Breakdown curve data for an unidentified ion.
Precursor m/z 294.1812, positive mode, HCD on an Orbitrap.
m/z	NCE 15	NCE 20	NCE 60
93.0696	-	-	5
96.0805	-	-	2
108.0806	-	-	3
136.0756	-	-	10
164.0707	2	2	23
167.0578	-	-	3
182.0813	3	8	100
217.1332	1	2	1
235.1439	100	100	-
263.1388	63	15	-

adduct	[M+H]+
fragments	263.1388 C14H19N2O3+, 235.1439 C13H19N2O2+, 164.0707 C9H10NO2+
formula	C15H23N3O3
smiles	CNC(=O)C(NC(=O)c1ccc(C(C)C)[nH]c1=O)C(C)C
